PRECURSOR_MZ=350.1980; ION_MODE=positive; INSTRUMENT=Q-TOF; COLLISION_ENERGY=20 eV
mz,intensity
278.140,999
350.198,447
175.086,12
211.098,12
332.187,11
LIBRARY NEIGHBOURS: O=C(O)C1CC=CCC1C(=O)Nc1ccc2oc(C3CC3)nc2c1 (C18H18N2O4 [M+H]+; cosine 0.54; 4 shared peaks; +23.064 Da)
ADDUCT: [M+H]+
FORMULA: C20H23N5O
FRAGMENTS: 278.140 C16H16N5+
SMILES: CC1(C)COC(c2ccccc2)CN1c1nccn2c(C3CC3)nnc12
